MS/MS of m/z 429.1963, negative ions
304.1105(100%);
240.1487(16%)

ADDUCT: [M-H]-
NEUTRAL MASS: 430.2039
CANDIDATE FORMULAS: C22H30N4O3S (-0.7 ppm), C21H34O7S (+2.4 ppm), C23H31N2O4P (+3.3 ppm); 68 CHNOPSFCl formulas within 5 ppm
FORMULA: C22H30N4O3S
GROUPS: sulfonamide; urea; benzene ring
SMILES: C1CN(C2=NS(=O)(=O)C(c3ccccc3)=C2C)CCCN1C(=O)NC1CCCCC1
NAME: N-CYCLOHEXYL-4-(4-METHYL-1,1-DIOXIDO-5-PHENYL-3-ISOTHIAZOLYL)-1,4-DIAZEPANE-1-CARBOXAMIDE
INSTRUMENT: Orbitrap ID-X
COLLISION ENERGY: NCE 20%
